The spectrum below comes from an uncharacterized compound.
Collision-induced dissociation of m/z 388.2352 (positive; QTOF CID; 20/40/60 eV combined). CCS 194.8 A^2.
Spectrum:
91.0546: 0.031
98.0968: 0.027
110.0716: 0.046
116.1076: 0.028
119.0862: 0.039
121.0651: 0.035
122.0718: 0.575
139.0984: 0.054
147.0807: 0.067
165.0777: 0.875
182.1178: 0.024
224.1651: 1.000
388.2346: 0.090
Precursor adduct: [M+H]+. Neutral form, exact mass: 387.2270. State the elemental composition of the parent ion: C20H30N5O3+. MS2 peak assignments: 224.1651 C13H22NO2+, 165.0777 C7H9N4O+, 122.0718 C6H8N3+. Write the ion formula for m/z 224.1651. C13H22NO2+. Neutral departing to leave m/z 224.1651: C7H8N4O. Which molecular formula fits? C20H29N5O3. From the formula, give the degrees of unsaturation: 9. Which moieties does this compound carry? alcohol, urea, benzene ring. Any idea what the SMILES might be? Cc1cccc(OCC(O)CN(C(=O)NCc2nnc3n2CCC3)C(C)C)c1.
